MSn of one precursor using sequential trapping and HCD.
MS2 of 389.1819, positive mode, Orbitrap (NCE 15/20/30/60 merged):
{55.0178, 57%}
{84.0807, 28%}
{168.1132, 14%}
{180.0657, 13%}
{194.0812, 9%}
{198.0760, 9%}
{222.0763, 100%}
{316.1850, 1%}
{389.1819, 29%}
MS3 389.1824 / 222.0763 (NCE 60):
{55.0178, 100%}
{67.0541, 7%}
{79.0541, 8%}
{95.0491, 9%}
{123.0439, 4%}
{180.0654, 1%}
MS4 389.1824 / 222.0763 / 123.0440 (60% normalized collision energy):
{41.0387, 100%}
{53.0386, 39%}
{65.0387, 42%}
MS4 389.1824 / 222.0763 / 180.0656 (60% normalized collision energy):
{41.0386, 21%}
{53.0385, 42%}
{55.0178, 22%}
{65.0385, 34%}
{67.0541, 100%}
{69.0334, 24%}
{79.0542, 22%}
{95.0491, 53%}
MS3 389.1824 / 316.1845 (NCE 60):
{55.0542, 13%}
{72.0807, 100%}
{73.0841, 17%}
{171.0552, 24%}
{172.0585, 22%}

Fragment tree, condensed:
C19H25N4O5+, minus C8H13N3O gives C11H12NO4+, minus C4H5NO2 gives C7H7O2+
C19H25N4O5+, minus C8H13N3O gives C11H12NO4+, minus C2H2O gives C9H10NO3+
Adduct: [M+H]+
Formula: C19H24N4O5
Smiles: Cc1noc(C2CCCCN2C(=O)CCN2C(=O)C3C4CCC(O4)C3C2=O)n1
